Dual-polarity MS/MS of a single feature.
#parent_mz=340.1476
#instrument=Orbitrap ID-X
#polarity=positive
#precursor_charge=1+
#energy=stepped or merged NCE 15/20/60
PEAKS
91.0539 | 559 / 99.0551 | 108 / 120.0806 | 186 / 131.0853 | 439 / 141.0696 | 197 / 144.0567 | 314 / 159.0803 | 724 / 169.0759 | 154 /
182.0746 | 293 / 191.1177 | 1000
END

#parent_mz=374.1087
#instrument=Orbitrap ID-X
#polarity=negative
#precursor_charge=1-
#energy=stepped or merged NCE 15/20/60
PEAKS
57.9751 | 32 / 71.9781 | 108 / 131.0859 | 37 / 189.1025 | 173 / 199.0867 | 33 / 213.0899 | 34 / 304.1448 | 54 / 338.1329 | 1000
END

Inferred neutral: 339.1403 from 340.1476 as [M+H]+, 339.1393 from 374.1087 as [M+Cl]-
What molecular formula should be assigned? C19H21N3OS
Give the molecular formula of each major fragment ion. from the [M+Cl]- precursor, 338.1329 C19H20N3OS-; 189.1025 C11H13N2O-; 131.0859 C10H11-; 71.9781 CN2S-; 57.9751 CNS-
Putative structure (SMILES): c1cccc(CNC(=S)NNC(=O)C2CC2c2ccc(C)cc2)c1
Common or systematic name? N-benzyl-2-{[2-(4-methylphenyl)cyclopropyl]carbonyl}hydrazinecarbothioamide
